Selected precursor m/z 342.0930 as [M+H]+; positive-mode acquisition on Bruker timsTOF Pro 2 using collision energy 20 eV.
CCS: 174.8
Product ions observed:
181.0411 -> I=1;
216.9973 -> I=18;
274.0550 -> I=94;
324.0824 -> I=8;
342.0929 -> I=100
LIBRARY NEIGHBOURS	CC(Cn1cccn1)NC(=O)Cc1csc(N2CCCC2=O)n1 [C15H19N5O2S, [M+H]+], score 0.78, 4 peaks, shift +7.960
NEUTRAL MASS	341.0846
CANDIDATE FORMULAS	C11H17F2N3O5S (+0.1 ppm), C14H16FN3O4S (+3.4 ppm), C11H16N7O2PS (+9.8 ppm); 87 CHNOPSFCl formulas within 10 ppm
FORMULA	C14H16FN3O4S
FRAGMENTS	324.0824 C14H15FN3O3S+; 274.0550 C11H13FNO4S+; 216.9973 C8H6FO4S+
NEUTRAL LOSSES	H2O (water) to 324.0824
RDBE	8
SMILES	Cc1cc(C(=O)O)c(F)c(S(=O)(=O)N(C)CCn2cccn2)c1
